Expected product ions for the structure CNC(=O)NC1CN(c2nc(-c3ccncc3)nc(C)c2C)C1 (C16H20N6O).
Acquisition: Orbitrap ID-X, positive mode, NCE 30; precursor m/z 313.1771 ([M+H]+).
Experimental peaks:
BEGIN PEAKS
56.049;5
113.071;17
201.114;39
213.114;33
239.129;24
256.156;8
282.135;100
313.177;37
END PEAKS
